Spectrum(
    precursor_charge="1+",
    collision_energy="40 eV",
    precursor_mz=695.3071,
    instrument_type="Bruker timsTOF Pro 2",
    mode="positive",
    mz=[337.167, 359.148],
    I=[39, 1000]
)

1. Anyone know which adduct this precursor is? [2M+Na]+
2. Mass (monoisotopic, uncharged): 336.1586
3. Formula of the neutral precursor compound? C19H20N4O2
4. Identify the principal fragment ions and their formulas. 359.148 C19H20N4NaO2+
